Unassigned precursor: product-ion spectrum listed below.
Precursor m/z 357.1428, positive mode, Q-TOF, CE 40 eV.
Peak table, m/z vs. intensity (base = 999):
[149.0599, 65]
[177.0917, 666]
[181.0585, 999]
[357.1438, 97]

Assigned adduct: [M+Na]+. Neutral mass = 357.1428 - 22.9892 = 334.1536 Da.
Accurate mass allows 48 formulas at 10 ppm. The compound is C17H22N2O5 (+2.1 ppm, 8 rings plus double bonds).
Fragment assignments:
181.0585 C6H10N2NaO3+, loss of C11H12O2
177.0917 C11H13O2+, loss of C6H9N2NaO3
149.0599 C9H9O2+, loss of C8H13N2NaO3
All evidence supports C17H22N2O5 with the connectivity CC(C)(NC(=O)CCN1CCOC1=O)c1ccc2c(c1)OCCO2.
